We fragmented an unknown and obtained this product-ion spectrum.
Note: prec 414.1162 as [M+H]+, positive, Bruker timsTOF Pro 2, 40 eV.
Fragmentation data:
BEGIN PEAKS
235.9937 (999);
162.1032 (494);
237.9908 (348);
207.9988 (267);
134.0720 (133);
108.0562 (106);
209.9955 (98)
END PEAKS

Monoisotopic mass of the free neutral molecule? 413.1077. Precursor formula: C20H21ClN5OS+. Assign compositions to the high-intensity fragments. 235.9937 C11H7ClNOS+; 207.9988 C10H7ClNS+; 162.1032 C9H12N3+; 134.0720 C7H8N3+; 108.0562 C5H6N3+. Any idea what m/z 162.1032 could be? C9H12N3+. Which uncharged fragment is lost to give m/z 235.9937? C9H14N4. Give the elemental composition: C20H20ClN5OS. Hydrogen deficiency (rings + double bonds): 13. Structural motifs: amide, aniline nitrogen, benzene ring, piperidine, thiazole, pyrimidine, aryl chloride. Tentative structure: n1c(-c2cccc(Cl)c2)sc(C(=O)NC2CCCN(c3ncccn3)C2)c1C.
